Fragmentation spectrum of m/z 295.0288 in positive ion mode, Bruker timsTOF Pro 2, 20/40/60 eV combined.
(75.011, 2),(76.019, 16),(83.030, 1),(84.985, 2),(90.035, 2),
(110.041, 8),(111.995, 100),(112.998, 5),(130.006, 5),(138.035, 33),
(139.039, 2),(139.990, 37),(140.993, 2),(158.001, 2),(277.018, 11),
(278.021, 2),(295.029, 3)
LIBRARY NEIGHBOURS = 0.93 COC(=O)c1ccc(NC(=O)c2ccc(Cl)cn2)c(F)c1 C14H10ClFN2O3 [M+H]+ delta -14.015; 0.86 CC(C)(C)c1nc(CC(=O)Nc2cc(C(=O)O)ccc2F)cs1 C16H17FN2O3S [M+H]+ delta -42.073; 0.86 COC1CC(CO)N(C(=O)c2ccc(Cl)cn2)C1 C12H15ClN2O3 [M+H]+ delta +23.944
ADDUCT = [M+H]+
NEUTRAL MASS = 294.0207
CANDIDATE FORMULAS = C13H8ClFN2O3 (+2.6 ppm), C6H10F3N2O6P (-4.5 ppm), C10H6N4O7 (-7.2 ppm), C9H14Cl2F2O4 (-7.5 ppm); 71 CHNOPSFCl formulas within 10 ppm
FORMULA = C13H8ClFN2O3
PRECURSOR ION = C13H9ClFN2O3+
SMILES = O=C(O)c1ccc(F)c(NC(=O)c2ccc(Cl)cn2)c1
